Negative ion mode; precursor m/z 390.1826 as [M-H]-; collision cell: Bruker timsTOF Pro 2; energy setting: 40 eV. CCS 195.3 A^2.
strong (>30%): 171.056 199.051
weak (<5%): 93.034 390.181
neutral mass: 391.1896
formula: C23H25N3O3
fragments: 199.051 C11H7N2O2-, 171.056 C10H7N2O-
name: 2-{3-oxo-3-[4-(phenoxymethyl)piperidin-1-yl]propyl}-3,4-dihydroquinazolin-4-one
smiles: c1cccc(OCC2CCN(C(=O)CCc3nc4ccccc4c(=O)[nH]3)CC2)c1
